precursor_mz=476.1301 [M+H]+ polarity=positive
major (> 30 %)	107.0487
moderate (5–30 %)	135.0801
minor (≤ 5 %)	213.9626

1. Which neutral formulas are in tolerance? C15H19F6N7O2S (+0.7 ppm), C22H25N3O5S2 (-1.6 ppm), C16H22ClN7O8 (+2.1 ppm), C14H24ClF6N5O2S (-3.2 ppm), C14H25Cl2F2N9OS (-4.1 ppm); 176 CHNOPSFCl formulas within 5 ppm
2. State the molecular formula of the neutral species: C22H25N3O5S2
3. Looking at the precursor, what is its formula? C22H26N3O5S2+
4. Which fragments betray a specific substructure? 107.0487 = hydroxybenzyl
5. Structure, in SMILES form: C1CN(S(=O)(=O)c2ccc3[nH]c(=O)sc3c2)CCC1C(=O)NCc1ccc(OCC)cc1
6. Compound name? N-[(4-ETHOXYPHENYL)METHYL]-1-[(2-OXO-2,3-DIHYDRO-1,3-BENZOTHIAZOL-6-YL)SULFONYL]PIPERIDINE-4-CARBOXAMIDE
7. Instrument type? Orbitrap ID-X
8. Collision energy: 60% (normalized)
